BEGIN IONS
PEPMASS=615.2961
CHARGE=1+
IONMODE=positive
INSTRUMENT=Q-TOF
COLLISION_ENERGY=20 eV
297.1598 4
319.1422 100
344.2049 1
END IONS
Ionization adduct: [2M+Na]+
Monoisotopic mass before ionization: 296.1525
What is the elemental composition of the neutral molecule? C18H20N2O2
